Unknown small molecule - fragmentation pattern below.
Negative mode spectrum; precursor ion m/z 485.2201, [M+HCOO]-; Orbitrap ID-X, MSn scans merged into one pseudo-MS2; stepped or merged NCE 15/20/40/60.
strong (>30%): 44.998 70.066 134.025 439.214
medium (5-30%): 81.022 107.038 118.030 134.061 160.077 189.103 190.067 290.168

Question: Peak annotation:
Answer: 439.214 C24H28FN4O3-, 190.067 C11H9FNO-, 189.103 C11H13N2O-, 134.025 C7H4NO2-, 70.066 C4H8N-
Question: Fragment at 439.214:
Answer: C24H28FN4O3-
Question: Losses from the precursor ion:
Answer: CH2O2 (formic acid from the adduct) to 439.214
Question: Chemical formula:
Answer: C24H29FN4O3
Question: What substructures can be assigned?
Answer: lactam; methoxy; tertiary amine; urea; benzene ring; aryl fluoride
Question: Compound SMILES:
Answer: COc1ccc(NC(=O)N2CCCN(C3CCN(Cc4ccc(F)cc4)C3=O)CC2)cc1
Question: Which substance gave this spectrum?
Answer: 4-{1-[(4-FLUOROPHENYL)METHYL]-2-OXOPYRROLIDIN-3-YL}-N-(4-METHOXYPHENYL)-1,4-DIAZEPANE-1-CARBOXAMIDE
